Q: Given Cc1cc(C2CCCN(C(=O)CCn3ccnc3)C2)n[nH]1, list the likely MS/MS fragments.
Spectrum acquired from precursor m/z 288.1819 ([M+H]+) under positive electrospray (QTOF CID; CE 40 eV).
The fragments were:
high: [202.134,149.108]
mid: [220.145,192.113,190.135,175.087,166.134,160.087,147.091,121.076,97.076,95.061]
Ion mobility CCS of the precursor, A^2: 159.2
